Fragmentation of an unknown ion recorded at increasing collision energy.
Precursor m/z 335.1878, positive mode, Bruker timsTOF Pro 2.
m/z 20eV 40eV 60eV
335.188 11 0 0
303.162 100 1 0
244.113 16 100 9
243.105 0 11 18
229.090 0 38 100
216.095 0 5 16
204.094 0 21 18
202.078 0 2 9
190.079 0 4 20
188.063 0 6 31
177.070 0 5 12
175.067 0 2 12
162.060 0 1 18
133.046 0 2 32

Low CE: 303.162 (C16H20FN4O+) most intense. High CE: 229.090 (C12H10FN4+) most intense.
Ion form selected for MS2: [M+H]+
Give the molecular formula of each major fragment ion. 303.162 C16H20FN4O+; 243.105 C13H12FN4+; 229.090 C12H10FN4+; 216.095 C12H11FN3+; 204.094 C11H11FN3+; 190.079 C10H9FN3+; 188.063 C10H7FN3+; 175.067 C10H8FN2+
Deduce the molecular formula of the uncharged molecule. C17H23FN4O2
What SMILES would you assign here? COC(CN1CCN(c2cc(-c3ccccc3F)n[nH]2)CC1)OC
